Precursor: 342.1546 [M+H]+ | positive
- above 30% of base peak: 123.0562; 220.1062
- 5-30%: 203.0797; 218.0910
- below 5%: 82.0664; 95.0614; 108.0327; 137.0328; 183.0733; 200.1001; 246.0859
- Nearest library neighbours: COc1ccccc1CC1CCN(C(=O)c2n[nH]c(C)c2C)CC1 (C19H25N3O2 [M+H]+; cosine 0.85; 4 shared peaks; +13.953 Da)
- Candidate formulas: C15H18F3N5O (+2.9 ppm), C17H27NO2S2 (-2.9 ppm), C14H28FNO3S2 (-6.3 ppm), C10H25ClN7O2P (-6.6 ppm), C12H22F3N5OS (-7.0 ppm); 42 CHNOPSFCl formulas within 10 ppm
- Which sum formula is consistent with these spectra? C15H18F3N5O
- Product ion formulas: 220.1062 C9H13F3N3+; 218.0910 C9H11F3N3+; 203.0797 C9H10F3N2+; 123.0562 C6H7N2O+
- What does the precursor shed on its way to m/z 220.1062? C6H6N2O
- Anyone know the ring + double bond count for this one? 8
- Inferred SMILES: FC(F)(F)c1cnc(C2CCN(C(=O)c3cn[nH]c3CC)CC2)[nH]1
- Which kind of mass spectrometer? Bruker timsTOF Pro 2
- Energy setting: 40 eV
- Collision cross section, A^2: 174.6
